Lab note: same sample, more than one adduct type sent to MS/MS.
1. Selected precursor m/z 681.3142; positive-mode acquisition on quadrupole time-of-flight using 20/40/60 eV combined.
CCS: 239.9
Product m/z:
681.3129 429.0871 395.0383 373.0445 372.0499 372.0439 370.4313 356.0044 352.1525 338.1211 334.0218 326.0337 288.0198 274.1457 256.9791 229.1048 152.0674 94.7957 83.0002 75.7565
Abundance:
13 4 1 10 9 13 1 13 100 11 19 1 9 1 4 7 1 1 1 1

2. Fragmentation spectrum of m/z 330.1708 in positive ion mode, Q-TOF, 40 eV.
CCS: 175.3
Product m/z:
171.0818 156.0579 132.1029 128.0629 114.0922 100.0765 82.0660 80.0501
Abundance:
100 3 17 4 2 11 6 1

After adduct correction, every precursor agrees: 329.1625 from 681.3142 as [2M+Na]+, 329.1635 from 330.1708 as [M+H]+.
- What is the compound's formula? C19H23NO4
- Key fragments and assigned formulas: from the [2M+Na]+ precursor, 352.1525 C19H23NNaO4+
- Resolved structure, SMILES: COc1ccc2cccc(CC(=O)N3CC(OC)CC3CO)c2c1
